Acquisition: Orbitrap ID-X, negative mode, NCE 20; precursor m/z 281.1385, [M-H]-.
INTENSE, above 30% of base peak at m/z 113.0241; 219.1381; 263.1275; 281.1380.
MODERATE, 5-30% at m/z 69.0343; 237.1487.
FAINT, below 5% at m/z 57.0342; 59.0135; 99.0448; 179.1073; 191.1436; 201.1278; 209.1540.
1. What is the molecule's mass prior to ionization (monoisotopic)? 282.1467
2. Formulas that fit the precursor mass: C9H15FN10 (-2.6 ppm), C15H22O5 (-3.4 ppm), C11H18F4N4 (-3.5 ppm); 8 CHNOPSFCl formulas within 5 ppm
3. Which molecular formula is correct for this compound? C15H22O5
4. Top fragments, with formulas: 263.1275 C15H19O4-, 237.1487 C14H21O3-, 219.1381 C14H19O2-, 113.0241 C5H5O3-, 69.0343 C4H5O-
5. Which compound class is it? Terpene lactones
6. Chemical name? Lactarolide a
7. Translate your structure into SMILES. CC1(C)CC2C(O)C3=C(CC(C)(O)C2C1)C(=O)OC3O
8. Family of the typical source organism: Russulaceae
